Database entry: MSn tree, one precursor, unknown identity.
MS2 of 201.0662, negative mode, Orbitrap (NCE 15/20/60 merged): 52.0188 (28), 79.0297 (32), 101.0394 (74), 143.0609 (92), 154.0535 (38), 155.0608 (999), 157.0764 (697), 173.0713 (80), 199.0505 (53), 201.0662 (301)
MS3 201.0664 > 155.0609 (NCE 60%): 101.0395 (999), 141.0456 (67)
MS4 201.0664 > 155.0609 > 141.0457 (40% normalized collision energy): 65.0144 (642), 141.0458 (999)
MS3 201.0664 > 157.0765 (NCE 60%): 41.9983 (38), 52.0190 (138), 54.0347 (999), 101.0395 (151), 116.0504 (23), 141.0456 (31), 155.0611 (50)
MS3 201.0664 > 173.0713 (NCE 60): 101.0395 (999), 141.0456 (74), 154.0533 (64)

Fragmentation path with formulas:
C11H9N2O2- -(CH2O2)-> C10H7N2- -(CH2)-> C9H5N2-
C11H9N2O2- -(CO2)-> C10H9N2-
C11H9N2O2- -(CO)-> C10H9N2O-
ADDUCT: [M-H]-
FORMULA: C11H10N2O2
SMILES: c1cccc(-c2ccn(CC(=O)O)n2)c1
